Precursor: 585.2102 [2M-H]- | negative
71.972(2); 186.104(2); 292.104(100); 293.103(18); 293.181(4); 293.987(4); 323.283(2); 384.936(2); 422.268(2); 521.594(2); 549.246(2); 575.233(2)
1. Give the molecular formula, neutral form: C13H13F2N5O
2. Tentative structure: Cc1cc(F)c(C(=O)NC(c2nn[nH]n2)C2CC2)cc1F
3. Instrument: Bruker timsTOF Pro 2
4. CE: 20 eV
5. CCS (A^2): 276.3
